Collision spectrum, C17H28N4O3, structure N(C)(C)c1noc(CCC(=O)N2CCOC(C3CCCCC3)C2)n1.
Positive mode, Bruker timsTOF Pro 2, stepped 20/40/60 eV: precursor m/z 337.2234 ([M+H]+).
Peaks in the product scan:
high [30-100%] | 252.160 337.224
mid [5-30%] | 126.056 168.077 170.155 224.165
low [0-5%] | 98.061 109.102
